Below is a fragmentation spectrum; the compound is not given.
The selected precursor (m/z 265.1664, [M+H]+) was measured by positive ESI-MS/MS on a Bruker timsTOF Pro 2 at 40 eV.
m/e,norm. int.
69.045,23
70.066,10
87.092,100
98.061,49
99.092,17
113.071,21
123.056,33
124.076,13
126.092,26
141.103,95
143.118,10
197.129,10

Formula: C13H20N4O2
Smiles: CCC(=O)N1CCN(C(=O)CCn2cccn2)CC1
